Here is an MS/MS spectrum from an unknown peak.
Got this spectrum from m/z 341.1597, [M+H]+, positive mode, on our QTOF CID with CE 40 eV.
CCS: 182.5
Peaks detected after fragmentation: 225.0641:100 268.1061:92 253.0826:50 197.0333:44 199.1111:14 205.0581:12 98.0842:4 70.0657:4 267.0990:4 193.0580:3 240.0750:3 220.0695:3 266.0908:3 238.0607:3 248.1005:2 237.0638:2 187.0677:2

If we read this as [M+H]+, the neutral should be 341.1597 - 1.0073 = 340.1524 Da.
Formula: C16H19F3N4O, +3.9 ppm, RDBE 8 (one of 49 candidates at 10 ppm).
Interpreting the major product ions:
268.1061 C13H13F3N3+, loss of C3H7NO
240.0750 C11H9F3N3+, loss of C5H11NO
225.0641 C11H8F3N2+, loss of C5H12N2O
197.0333 C9H4F3N2+, loss of C7H16N2O
98.0842 C5H10N2+, loss of C11H10F3N2O
70.0657 C4H8N+, loss of C12H12F3N3O
Pretty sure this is CCNC(=O)CN1CCN(c2ccc(C#N)cc2C(F)(F)F)CC1 - formula checks out as C16H19F3N4O.
